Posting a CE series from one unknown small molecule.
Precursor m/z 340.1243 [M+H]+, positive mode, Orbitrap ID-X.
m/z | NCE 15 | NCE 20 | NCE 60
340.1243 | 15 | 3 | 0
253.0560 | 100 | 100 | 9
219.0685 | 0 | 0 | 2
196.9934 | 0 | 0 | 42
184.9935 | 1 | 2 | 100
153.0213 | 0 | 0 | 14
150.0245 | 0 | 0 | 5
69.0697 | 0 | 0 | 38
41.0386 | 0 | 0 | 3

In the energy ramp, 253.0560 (C12H14ClN2S+) starts as the base peak and 184.9935 (C7H6ClN2S+) ends as it.
1. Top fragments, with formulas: 253.0560 C12H14ClN2S+, 196.9934 C8H6ClN2S+, 184.9935 C7H6ClN2S+, 153.0213 C7H6ClN2+, 69.0697 C5H9+
2. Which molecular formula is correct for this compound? C16H22ClN3OS
3. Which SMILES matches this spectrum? CC(C)C(=O)NC(=S)Nc1cccc(Cl)c1N1CCCCC1
4. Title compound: N-[3-chloro-2-(1-piperidinyl)phenyl]-N'-isobutyrylthiourea
